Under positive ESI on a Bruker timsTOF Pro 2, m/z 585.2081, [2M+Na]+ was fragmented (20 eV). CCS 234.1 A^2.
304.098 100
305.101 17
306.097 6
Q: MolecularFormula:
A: C14H19NO3S
